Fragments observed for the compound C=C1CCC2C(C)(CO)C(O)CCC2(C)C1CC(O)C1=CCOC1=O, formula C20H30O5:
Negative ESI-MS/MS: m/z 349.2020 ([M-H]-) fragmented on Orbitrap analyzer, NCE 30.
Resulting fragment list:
> 30 %	331.1893 [C20H27O4-]
5–30 %	287.2001 [C19H27O2-]
≤ 5 %	83.0134 [C4H3O2-], 165.0186, 255.1735 [C18H23O-], 283.1690 [C19H23O2-], 303.1937 [C19H27O3-]
